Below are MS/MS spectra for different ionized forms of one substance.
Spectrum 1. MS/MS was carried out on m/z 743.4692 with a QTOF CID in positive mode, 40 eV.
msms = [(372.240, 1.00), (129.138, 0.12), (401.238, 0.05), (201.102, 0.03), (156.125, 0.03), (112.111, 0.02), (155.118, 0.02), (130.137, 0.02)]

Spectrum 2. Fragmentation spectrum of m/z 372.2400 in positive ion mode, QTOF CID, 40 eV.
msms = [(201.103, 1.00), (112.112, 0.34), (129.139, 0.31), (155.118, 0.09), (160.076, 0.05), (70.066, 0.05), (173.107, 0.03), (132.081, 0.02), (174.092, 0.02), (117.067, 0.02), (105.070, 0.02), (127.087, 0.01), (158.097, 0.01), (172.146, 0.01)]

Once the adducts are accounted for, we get 371.2310 from 743.4692 as [2M+H]+, 371.2327 from 372.2400 as [M+H]+.
Formula: C20H29N5O2
Annotate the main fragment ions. from the [2M+H]+ precursor, 372.240 C20H30N5O2+; 201.102 C12H13N2O+; 129.138 C7H17N2+
Proposed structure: CCCN1CCC(NC(=O)NC(C)c2ccc(-n3c(C)c[nH]c3=O)cc2)C1
